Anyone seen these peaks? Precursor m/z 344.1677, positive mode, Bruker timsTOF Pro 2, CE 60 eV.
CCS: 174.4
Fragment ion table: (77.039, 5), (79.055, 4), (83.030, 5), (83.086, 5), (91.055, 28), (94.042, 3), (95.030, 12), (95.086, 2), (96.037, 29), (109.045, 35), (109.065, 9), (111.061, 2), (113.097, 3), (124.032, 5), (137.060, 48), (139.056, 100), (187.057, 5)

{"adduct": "[M+H]+", "neutral_mass": "343.1595", "formula": "C17H23F2NO4", "groups": "amide, methoxy, benzene ring", "smiles": "COc1ccc(CNC(=O)C2OCCC2C(C)C)c(OC(F)F)c1"}
